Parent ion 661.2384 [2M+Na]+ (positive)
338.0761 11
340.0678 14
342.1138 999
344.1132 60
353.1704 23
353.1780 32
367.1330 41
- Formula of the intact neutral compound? C17H21NO3S
- Precursor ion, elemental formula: C34H42N2NaO6S2+
- For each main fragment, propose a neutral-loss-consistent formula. 342.1138 C17H21NNaO3S+
- Which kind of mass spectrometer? Bruker timsTOF Pro 2
- CE: stepped 20/40/60 eV
- Collision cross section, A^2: 263.2
